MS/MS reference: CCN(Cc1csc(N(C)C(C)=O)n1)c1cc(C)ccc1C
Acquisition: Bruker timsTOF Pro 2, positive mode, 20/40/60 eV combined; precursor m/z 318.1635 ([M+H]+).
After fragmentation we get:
70.996 2
83.061 20
86.006 3 C3H4NS+
100.022 13 C4H6NS+
127.033 81 C5H7N2S+
128.018 33
134.097 9 C9H12N+
148.113 4 C10H14N+
149.120 4 C10H15N+
169.043 100 C7H9N2OS+
186.128 24
276.153 4 C15H22N3S+
318.164 26 C17H24N3OS+
CCS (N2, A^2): 176.1
